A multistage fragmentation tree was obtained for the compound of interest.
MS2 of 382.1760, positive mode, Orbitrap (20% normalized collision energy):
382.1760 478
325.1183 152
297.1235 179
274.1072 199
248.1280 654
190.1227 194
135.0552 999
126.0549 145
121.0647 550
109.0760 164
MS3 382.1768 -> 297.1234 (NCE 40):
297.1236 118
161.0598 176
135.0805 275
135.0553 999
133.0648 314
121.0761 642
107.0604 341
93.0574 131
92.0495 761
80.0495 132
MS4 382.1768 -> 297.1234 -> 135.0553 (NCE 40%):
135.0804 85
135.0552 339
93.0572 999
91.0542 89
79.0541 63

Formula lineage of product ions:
C21H24N3O4+ -(C4H7NO)-> C17H17N2O3+ -(C10H10O2)-> C7H7N2O+
How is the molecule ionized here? [M+H]+
Which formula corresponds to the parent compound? C21H23N3O4
Top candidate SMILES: COc1ccc(C2C(C(=O)NCc3ccncc3)OCC(=O)N2C2CC2)cc1
